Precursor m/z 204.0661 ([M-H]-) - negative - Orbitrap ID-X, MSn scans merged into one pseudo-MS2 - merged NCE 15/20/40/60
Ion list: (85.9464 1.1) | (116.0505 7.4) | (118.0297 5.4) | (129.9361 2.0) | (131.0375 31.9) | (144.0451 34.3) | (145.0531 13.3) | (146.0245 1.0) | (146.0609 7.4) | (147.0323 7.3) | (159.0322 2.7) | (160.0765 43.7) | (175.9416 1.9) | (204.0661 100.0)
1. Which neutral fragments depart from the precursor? CO2 (carbon dioxide) to 160.0765; C2H4O2 (acetic acid) to 144.0451
2. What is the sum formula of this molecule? C11H11NO3
3. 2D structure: COc1ccc2c(ccn2CC(=O)O)c1
